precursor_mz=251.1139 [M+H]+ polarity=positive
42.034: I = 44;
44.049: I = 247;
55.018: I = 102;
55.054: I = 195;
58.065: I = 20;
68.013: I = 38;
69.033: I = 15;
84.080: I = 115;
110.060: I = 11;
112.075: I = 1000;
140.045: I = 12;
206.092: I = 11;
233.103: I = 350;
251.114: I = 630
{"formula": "C11H14N4O3", "precursor_ion": "C11H15N4O3+", "neutral_losses": "H2O (water) to 233.103", "smiles": "CN1CCC(CNC(=O)c2cc(=O)[nH]cn2)C1=O", "instrument": "Orbitrap ID-X", "collision_energy": "stepped or merged NCE 20/30/60"}
